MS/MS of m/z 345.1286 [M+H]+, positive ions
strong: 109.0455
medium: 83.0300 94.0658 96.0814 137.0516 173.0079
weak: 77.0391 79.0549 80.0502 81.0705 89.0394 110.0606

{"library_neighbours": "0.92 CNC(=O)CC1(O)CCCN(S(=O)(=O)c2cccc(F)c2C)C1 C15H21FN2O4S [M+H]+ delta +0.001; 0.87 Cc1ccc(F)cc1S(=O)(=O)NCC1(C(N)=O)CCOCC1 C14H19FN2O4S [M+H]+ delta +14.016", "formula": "C15H21FN2O4S", "precursor_ion": "C15H22FN2O4S+", "diagnostic_ions": "109.0455 = fluorobenzyl, 77.0391 = phenyl", "smiles": "N1(S(=O)(=O)c2c(C)cccc2F)CCCC(O)(CC(=O)NC)C1", "instrument": "Bruker timsTOF Pro 2", "collision_energy": "60 eV", "ccs": "260.2"}
